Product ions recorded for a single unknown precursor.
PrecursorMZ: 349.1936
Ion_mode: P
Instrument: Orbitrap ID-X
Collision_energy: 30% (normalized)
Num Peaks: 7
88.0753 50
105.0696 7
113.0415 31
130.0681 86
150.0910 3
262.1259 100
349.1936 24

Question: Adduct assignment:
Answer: [M+H]+
Question: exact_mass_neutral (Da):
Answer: 348.1871
Question: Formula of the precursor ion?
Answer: C19H29N2O2S+
Question: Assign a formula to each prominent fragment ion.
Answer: 262.1259 C15H20NOS+, 130.0681 C6H12NS+, 88.0753 C4H10NO+
Question: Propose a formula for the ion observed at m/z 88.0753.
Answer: C4H10NO+
Question: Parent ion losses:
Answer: C4H9NO (morpholine) to 262.1259
Question: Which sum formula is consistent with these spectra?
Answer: C19H28N2O2S
Question: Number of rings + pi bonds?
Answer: 7
Question: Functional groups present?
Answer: amide; tertiary amine; thioether; benzene ring; morpholine
Question: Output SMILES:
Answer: Cc1cccc(CC(=O)NCC2(N3CCOCC3)CCSCC2)c1
